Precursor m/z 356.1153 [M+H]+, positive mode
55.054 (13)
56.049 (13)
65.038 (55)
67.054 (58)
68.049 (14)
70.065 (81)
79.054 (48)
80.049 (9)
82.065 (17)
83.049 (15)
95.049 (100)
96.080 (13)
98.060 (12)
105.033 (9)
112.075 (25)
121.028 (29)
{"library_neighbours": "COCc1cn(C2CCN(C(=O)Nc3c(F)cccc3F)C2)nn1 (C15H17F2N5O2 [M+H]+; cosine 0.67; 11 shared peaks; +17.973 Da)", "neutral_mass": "355.1090", "formula": "C16H21NO6S", "smiles": "C1CC(CN(C2CC2)S(=O)(=O)c2ccc(C(=O)O)cc2OC)CO1", "instrument": "Orbitrap ID-X", "collision_energy": "NCE 60%"}
